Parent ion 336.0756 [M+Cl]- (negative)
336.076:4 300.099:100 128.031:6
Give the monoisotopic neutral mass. 301.1060
Candidate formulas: C15H15N3O4 (-0.2 ppm), C13H17F2N3OS (+0.5 ppm), C16H16FN3S (+4.3 ppm), C16H11N7 (-4.6 ppm); 19 CHNOPSFCl formulas within 5 ppm
Composition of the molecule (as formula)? C13H17F2N3OS
What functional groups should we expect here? tertiary amine, aniline nitrogen, benzene ring, morpholine, aryl fluoride
Structure, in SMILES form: Fc1cc(F)cc(NC(=S)NCCN2CCOCC2)c1
What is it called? 1-(3,5-difluorophenyl)-3-[2-(morpholin-4-yl)ethyl]thiourea
Which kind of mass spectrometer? Orbitrap ID-X
Energy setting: 15% (normalized)
